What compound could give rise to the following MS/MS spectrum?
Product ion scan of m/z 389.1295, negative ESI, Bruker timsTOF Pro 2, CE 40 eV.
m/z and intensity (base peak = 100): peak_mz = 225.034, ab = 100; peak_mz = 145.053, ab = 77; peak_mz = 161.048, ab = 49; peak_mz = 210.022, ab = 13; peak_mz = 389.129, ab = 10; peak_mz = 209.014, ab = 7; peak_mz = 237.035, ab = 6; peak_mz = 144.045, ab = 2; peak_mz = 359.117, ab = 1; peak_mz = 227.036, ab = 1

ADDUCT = [M-H]-
FORMULA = C18H22N4O4S
SMILES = Cn1cc(C2CN(S(=O)(=O)c3ccc4c(c3)CCC(=O)N4)CC2CO)cn1
